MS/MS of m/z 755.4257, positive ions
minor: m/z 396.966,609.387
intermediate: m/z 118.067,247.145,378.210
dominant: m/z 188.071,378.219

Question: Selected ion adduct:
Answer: [2M+H]+
Question: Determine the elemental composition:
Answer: C23H27N3O2
Question: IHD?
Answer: 12
Question: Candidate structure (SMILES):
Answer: CC(=O)N1CCc2cc(C(=O)N(C(C)C)C3CCCc4cccnc43)ccc21
Question: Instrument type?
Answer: Bruker timsTOF Pro 2
Question: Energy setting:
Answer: 20/40/60 eV combined
Question: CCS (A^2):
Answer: 268.8
